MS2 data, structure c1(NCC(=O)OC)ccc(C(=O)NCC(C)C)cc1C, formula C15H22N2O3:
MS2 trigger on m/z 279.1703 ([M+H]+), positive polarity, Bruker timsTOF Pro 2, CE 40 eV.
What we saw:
91.054 (16), 93.071 (2), 106.065 (2), 107.073 (8), 117.058 (9), 118.065 (29), 120.081 (100), 134.060 (3), 146.061 (100), 148.076 (3), 163.088 (8), 206.082 (83), 219.150 (7)
